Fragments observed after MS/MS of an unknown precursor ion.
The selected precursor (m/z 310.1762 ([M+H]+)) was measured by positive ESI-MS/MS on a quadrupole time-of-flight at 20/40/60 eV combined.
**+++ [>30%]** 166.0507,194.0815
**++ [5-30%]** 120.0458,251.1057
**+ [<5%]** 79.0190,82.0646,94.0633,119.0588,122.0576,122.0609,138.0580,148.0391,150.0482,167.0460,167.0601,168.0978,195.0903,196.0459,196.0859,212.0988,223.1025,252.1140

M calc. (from [M+H]+): 310.1762 - 1.0073 = 309.1689 Da
Exam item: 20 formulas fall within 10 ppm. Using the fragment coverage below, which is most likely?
C15H23N3O4 +0.2 ppm, 91%
C13H25F2N3OS +0.9 ppm, 84%
C10H24ClN7O2 +3.0 ppm, 85%
C13H28FN3S2 -6.3 ppm, 60%
C11H19N9O2 +8.9 ppm, 83%
Fragment-based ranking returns C15H23N3O4; error = +0.2 ppm, RDBE = 6.
Sub-formulas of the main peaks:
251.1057 C12H15N2O4+, loss of C3H9N
194.0815 C10H12NO3+, loss of C5H12N2O
166.0507 C8H8NO3+, loss of C7H16N2O
148.0391 C8H6NO2+, loss of C7H18N2O2
122.0609 C7H8NO+, loss of C8H16N2O3
120.0458 C7H6NO+, loss of C8H18N2O3
Which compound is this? ethyl 2,4-dimethyl-5-{[(propylcarbamoyl)methyl]carbamoyl}-1H-pyrrole-3-carboxylate, C15H23N3O4, SMILES Cc1[nH]c(C(=O)NCC(=O)NCCC)c(C)c1C(=O)OCC.
